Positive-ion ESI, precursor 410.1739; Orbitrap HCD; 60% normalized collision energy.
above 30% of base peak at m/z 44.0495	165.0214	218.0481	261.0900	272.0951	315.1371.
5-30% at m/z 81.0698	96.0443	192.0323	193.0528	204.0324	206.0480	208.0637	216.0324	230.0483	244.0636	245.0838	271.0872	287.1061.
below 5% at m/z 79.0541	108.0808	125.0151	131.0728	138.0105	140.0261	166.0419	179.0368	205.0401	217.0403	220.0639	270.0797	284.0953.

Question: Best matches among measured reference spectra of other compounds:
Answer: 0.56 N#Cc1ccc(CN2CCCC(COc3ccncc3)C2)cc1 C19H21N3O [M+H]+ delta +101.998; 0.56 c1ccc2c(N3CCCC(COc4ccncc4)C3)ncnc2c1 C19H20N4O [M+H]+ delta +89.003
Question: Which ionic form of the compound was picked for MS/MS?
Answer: [M+H]+
Question: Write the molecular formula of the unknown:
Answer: C22H24ClN5O
Question: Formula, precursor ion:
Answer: C22H25ClN5O+
Question: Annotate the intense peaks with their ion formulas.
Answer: 272.0951 C15H15ClN3+; 261.0900 C13H14ClN4+; 218.0481 C11H9ClN3+
Question: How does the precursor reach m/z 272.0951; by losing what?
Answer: C7H10N2O
Question: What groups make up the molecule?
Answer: tertiary amine; benzene ring; pyridine; aryl chloride
Question: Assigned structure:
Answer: CN1Cc2cc(Cl)ccc2-n2c(nnc2C2CCC(Oc3ccccn3)CC2)C1
Question: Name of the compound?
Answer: Balovaptan
